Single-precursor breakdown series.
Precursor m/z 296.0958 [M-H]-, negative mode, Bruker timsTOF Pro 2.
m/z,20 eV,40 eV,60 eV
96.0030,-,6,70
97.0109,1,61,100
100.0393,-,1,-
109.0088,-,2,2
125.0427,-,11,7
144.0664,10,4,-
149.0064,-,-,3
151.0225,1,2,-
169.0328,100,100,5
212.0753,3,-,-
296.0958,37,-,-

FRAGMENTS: 144.0664 C6H10NO3-; 125.0427 C7H9S-; 97.0109 C5H5S-; 96.0030 C5H4S-
FORMULA: C14H19NO4S
SMILES: O=C(O)CC1CN(C(=O)CCCc2cccs2)CCO1
